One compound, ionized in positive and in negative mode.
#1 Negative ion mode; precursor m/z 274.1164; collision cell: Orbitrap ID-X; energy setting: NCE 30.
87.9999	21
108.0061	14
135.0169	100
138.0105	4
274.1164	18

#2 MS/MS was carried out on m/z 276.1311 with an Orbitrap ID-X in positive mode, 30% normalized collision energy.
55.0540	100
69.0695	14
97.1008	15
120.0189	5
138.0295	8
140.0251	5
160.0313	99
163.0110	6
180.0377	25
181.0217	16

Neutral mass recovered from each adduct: 275.1237 from 274.1164 as [M-H]-; 275.1238 from 276.1311 as [M+H]+.
Q: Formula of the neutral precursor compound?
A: C12H16F3N3O
Q: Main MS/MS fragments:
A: from the [M+H]+ precursor, 181.0217 C8H3F2N2O+; 180.0377 C5H5F3N3O+; 160.0313 C5H4F2N3O+; 97.1008 C7H13+; 55.0540 C4H7+
Q: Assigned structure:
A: CC(C)C1CC(NC(=O)c2[nH]ncc2C(F)(F)F)C1
